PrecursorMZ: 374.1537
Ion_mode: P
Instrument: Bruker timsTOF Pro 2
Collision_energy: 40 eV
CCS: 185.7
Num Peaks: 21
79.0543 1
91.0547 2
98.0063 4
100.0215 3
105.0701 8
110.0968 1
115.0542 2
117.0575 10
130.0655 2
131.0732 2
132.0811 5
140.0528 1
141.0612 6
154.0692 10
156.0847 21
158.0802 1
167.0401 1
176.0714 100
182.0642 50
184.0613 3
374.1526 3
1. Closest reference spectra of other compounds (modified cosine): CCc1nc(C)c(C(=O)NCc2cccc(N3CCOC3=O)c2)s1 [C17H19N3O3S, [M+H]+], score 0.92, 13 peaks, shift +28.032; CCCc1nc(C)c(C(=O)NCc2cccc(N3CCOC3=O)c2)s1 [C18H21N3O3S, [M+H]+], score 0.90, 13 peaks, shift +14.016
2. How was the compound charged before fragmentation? [M+H]+
3. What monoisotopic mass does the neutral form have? 373.1460
4. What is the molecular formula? C19H23N3O3S
5. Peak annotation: 182.0642 C9H12NOS+, 176.0714 C10H10NO2+, 156.0847 C8H14NS+, 154.0692 C8H12NS+, 117.0575 C8H7N+
6. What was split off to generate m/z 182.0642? C10H12N2O2
7. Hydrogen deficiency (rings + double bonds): 10
8. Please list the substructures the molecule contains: amide, carbamate, benzene ring, thiazole
9. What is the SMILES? s1c(C(C)(C)C)nc(C)c1C(=O)NCc1cccc(N2CCOC2=O)c1
